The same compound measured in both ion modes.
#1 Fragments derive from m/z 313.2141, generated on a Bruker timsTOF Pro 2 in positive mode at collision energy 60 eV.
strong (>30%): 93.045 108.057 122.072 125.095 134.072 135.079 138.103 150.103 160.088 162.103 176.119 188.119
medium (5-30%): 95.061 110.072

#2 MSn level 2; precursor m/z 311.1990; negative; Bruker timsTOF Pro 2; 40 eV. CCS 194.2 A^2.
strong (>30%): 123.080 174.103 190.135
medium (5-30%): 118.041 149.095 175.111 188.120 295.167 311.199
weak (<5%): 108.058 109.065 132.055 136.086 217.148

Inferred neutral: 312.2068 from 313.2141 as [M+H]+, 312.2063 from 311.1990 as [M-H]-
Formula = C17H24N6
Fragments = from the [M-H]- precursor, 295.167 C16H19N6-, 190.135 C11H16N3-, 188.120 C11H14N3-, 174.103 C10H12N3-, 123.080 C6H9N3-
Smiles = Cc1nccnc1N1CC(c2nc(C(C)C)n[nH]2)C(C2CC2)C1
